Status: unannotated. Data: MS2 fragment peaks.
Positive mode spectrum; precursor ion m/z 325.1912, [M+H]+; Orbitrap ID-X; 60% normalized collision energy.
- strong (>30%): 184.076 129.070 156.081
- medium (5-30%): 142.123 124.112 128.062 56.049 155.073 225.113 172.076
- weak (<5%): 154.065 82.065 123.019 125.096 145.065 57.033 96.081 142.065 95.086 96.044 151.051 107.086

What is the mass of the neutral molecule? 324.1838. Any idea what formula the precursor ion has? C20H25N2O2+. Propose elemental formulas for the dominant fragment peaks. 184.076 C12H10NO+; 156.081 C11H10N+; 142.123 C8H16NO+; 124.112 C8H14N+; 56.049 C3H6N+. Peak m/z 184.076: C12H10NO+. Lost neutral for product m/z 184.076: C8H15NO. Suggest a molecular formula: C20H24N2O2. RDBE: 10. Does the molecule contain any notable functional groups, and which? amide; alcohol; benzene ring; pyridine; piperidine. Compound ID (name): [4-ethyl-1-(5-phenylpyridine-3-carbonyl)piperidin-4-yl]methanol. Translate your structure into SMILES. CCC1(CO)CCN(C(=O)c2cncc(-c3ccccc3)c2)CC1.
